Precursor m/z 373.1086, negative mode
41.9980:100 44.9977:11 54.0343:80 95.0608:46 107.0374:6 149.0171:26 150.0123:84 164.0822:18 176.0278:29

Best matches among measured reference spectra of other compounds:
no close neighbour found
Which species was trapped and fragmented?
[M+HCOO]-
What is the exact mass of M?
328.1106
Formula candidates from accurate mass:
C15H16N6OS (-0.7 ppm), C15H22ClN2O2P (-1.1 ppm), C11H18F6O4 (-1.6 ppm); 34 CHNOPSFCl formulas within 5 ppm
What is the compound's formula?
C15H16N6OS
Give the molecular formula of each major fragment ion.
164.0822 C8H10N3O-, 95.0608 C5H7N2-, 54.0343 C3H4N-, 41.9980 CNO-
Q: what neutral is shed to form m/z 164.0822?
C8H7N3O2S
Give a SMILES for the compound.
Cc1cc(C(=O)NC2CN(c3ncnc4ccsc34)C2)n(C)n1
Instrument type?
Orbitrap ID-X
Which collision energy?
NCE 60%
